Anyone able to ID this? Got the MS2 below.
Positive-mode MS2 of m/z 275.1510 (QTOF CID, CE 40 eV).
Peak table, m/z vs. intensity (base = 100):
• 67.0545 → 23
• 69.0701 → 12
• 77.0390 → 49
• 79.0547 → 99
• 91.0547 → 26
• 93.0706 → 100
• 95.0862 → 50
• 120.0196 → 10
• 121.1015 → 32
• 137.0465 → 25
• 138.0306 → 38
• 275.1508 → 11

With [M+H]+ as the ion type, we get M = 275.1510 - 1.0073 = 274.1437.
Mass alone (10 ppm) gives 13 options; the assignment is C14H18N4O2, error +2.7 ppm, RDBE 8.
How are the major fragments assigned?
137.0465 C5H5N4O+, loss of C9H14O
95.0862 C7H11+, loss of C7H8N4O2
69.0701 C5H9+, loss of C9H10N4O2
67.0545 C5H7+, loss of C9H12N4O2
Pieces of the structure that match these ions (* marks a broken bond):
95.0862 *CCC1CCCC1
69.0701 *C1CCCC1
67.0545 *C1CCCC1
The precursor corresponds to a C14H18N4O2 species with structure C1CCC(CCCc2nc(-c3c[nH]c(=O)cn3)no2)C1.
